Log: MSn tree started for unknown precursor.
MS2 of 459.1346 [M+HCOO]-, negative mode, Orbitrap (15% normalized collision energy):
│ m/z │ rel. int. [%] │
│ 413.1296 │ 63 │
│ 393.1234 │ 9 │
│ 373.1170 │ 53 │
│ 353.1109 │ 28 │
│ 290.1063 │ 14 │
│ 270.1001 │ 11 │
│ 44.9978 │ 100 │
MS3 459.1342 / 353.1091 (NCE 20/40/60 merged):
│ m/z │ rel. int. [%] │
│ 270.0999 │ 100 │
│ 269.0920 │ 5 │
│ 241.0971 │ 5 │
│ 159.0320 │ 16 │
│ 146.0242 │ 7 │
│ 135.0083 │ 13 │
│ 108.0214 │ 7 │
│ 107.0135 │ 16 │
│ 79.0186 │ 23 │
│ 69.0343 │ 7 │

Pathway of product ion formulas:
C18H21F6N2O5-, minus C3H6O4 gives C15H15F6N2O-
{"formula": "C17H20F6N2O3", "smiles": "C(NC(=O)c1cc(OCC(F)(F)F)ccc1OCC(F)(F)F)C1CCCCN1", "name": "flecainide"}
